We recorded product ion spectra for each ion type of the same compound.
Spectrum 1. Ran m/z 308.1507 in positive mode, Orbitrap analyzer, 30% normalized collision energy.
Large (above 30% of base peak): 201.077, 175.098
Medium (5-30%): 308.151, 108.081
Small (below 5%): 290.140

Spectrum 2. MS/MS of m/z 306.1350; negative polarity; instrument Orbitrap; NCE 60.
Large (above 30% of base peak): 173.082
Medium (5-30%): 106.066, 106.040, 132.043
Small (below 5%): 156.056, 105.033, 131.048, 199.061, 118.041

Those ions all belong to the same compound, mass 307.1434 from 308.1507 as [M+H]+; 307.1423 from 306.1350 as [M-H]-.
State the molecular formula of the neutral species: C17H17N5O
Annotated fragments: from the [M-H]- precursor, 173.082 C9H9N4-, 132.043 C6H4N4-, 106.066 C7H8N-
Deduced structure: Cc1ccc(NC(=O)Nc2cccn3nc(C4CC4)nc23)cc1
Name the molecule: 3-{2-CYCLOPROPYL-[1,2,4]TRIAZOLO[1,5-A]PYRIDIN-8-YL}-1-(4-METHYLPHENYL)UREA
